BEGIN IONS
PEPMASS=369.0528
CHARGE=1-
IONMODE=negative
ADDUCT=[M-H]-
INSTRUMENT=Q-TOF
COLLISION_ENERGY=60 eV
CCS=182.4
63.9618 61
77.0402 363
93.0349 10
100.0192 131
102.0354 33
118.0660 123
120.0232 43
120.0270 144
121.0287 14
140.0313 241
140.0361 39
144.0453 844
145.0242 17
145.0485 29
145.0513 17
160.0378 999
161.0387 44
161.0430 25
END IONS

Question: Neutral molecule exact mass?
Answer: 370.0599
Question: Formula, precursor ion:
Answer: C16H12F3N2O3S-
Question: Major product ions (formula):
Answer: 160.0378 C7H5F3N-, 144.0453 C9H6NO-, 140.0313 C7H4F2N-, 118.0660 C8H8N-, 102.0354 C7H4N-, 100.0192 C7H2N-, 77.0402 C6H5-, 63.9618 O2S-
Question: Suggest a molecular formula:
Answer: C16H13F3N2O3S
Question: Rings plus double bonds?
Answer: 10
Question: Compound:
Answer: 3-(1,1-dioxo-2,3-dihydro-1lambda6-benzothiophen-3-yl)-1-[4-(trifluoromethyl)phenyl]urea
Question: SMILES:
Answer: O=C(Nc1ccc(C(F)(F)F)cc1)NC1CS(=O)(=O)c2ccccc21
